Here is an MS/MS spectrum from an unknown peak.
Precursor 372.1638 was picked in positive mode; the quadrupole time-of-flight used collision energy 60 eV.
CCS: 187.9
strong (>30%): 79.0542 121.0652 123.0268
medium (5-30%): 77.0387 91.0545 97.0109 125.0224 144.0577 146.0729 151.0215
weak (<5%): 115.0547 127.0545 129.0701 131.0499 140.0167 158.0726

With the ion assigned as [M+H]+, the free molecule has mass 372.1638 - 1.0073 = 371.1565.
formula_candidates=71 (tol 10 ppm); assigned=C21H25NO3S; error=+2.7 ppm; rdbe=10
Fragment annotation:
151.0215 C8H7OS+, loss of C13H19NO2
144.0577 C10H8O+, loss of C11H18NO2S
123.0268 C7H7S+, loss of C14H19NO3
121.0652 C8H9O+, loss of C13H17NO2S
97.0109 C5H5S+, loss of C16H21NO3
79.0542 C6H7+, loss of C15H19NO3S
77.0387 C6H5+, loss of C15H21NO3S; phenyl
Final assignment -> 3-cyclopropyl-N-{[4-(4-methoxyphenyl)oxan-4-yl]methyl}thiophene-2-carboxamide, C21H25NO3S, c1(OC)ccc(C2(CNC(=O)c3sccc3C3CC3)CCOCC2)cc1
